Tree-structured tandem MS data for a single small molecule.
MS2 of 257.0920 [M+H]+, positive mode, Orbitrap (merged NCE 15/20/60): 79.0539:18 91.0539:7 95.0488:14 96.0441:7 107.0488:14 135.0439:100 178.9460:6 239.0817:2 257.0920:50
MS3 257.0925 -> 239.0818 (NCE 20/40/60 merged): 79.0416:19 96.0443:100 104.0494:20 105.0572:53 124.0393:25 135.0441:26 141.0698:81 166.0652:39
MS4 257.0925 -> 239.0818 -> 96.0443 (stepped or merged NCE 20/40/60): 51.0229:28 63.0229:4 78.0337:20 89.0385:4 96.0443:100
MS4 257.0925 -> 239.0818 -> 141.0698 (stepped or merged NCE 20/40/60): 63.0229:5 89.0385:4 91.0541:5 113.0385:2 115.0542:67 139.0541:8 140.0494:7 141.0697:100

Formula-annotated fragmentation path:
C14H13N2O3+ -(H2O)-> C14H11N2O2+
- Which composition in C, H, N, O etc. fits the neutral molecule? C14H12N2O3
- Identify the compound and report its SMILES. O=C(O)c1cccc(CNC(=O)c2ccccn2)c1
